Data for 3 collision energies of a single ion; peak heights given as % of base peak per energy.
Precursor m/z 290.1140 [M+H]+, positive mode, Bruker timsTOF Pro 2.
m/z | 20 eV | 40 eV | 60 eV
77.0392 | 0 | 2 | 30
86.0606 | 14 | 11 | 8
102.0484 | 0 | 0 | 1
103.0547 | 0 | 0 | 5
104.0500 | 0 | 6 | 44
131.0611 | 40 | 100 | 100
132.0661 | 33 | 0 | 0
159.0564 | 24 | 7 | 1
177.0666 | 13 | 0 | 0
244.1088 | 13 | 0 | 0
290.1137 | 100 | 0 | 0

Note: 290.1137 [C14H16N3O4+] is the top peak at low CE, replaced by 131.0611 [C8H7N2+] once the energy is high.
Fragments: 244.1088 C13H14N3O2+, 159.0564 C9H7N2O+, 132.0661 C5H10NO3+, 131.0611 C8H7N2+, 86.0606 C4H8NO+, 77.0392 C6H5+
Formula: C14H15N3O4
Smiles: O=C(O)C1CN(C(=O)Cc2n[nH]c3ccccc23)CCO1
Name: 4-[2-(1H-indazol-3-yl)acetyl]morpholine-2-carboxylic acid
